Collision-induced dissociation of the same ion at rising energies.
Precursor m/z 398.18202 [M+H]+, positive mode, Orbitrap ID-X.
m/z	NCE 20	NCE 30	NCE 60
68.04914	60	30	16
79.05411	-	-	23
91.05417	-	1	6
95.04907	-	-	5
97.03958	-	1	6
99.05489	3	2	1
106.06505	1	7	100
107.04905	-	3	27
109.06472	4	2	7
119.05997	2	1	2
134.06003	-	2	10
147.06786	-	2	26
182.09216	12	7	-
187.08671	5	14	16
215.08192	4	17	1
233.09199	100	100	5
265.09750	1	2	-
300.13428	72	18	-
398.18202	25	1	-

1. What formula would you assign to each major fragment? 300.13428 C16H18N3O3+; 215.08192 C12H11N2O2+; 187.08671 C11H11N2O+; 182.09216 C8H12N3O2+; 147.06786 C9H9NO+; 134.06003 C8H8NO+; 106.06505 C7H8N+; 79.05411 C6H7+
2. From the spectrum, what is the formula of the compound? C20H23N5O4
3. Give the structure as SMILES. CCc1nnc(C2CC(O)CN2C(=O)C2=NN(c3cccc(C)c3)C(=O)CC2)o1
